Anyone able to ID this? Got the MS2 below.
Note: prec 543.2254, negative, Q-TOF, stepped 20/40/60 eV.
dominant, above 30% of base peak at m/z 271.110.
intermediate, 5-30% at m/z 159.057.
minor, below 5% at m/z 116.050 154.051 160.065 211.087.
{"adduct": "[2M-H]-", "neutral_mass": "272.1161", "formula": "C15H16N2O3", "rdbe": "9", "smiles": "N#CCc1ccc(C(=O)NC(CC(=O)O)C2CC2)cc1"}
